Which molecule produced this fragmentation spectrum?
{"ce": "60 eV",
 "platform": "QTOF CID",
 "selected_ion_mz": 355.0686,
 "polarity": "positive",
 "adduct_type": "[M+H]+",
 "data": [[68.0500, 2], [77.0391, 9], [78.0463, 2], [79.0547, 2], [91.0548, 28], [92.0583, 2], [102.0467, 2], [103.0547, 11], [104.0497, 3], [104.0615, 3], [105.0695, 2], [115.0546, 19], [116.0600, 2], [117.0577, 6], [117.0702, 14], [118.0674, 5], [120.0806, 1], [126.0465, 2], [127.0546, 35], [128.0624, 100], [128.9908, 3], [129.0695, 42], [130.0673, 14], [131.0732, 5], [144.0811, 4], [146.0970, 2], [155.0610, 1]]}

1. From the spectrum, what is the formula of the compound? C16H16ClFN2O2S
2. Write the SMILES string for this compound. O=S(=O)(NC1CNCC1c1ccccc1)c1cc(F)cc(Cl)c1
